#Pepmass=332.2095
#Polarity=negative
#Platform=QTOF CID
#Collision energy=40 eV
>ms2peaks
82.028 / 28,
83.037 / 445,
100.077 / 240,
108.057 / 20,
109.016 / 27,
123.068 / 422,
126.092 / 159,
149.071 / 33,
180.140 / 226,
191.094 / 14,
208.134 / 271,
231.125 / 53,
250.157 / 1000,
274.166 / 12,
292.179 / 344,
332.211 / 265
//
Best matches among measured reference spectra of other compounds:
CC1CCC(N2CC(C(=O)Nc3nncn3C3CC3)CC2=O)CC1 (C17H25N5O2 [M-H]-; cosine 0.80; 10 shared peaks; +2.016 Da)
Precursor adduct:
[M-H]-
What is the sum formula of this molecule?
C17H27N5O2
Present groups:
amide
Compound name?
N-(4-cyclopropyl-4H-1,2,4-triazol-3-yl)-4-(2,2-dimethylpropanamido)cyclohexane-1-carboxamide
Deduced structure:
CC(C)(C)C(=O)NC1CCC(C(=O)Nc2nncn2C2CC2)CC1
